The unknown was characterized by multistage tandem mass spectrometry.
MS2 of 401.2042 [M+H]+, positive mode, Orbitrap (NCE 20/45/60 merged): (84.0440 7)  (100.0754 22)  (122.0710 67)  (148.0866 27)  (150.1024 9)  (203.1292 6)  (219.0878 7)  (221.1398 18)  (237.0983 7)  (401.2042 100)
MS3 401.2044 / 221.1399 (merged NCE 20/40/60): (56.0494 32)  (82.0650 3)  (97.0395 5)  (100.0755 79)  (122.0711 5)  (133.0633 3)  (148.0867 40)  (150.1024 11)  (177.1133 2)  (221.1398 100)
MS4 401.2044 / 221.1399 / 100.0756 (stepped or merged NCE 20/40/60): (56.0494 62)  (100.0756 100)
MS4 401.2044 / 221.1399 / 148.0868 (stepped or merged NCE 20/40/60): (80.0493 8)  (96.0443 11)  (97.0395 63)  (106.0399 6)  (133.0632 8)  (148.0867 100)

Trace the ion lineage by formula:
C18H25N8O3+, minus C7H8N4O2 gives C11H17N4O+, minus C6H7N3 gives C5H10NO+
C18H25N8O3+, minus C7H8N4O2 gives C11H17N4O+, minus C3H7NO gives C8H10N3+
Molecular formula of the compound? C18H24N8O3. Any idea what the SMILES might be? Cn1c(=O)c2c(ncn2CC(O)CN2CCN(c3ncccn3)CC2)n(C)c1=O.
